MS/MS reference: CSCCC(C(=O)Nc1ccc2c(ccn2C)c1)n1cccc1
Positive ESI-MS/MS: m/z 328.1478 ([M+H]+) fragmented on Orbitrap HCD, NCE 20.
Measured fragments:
61.0107;5
106.0651;100
147.0916;4
154.0685;76
185.0710;2
213.1025;7
280.1448;49
328.1475;3
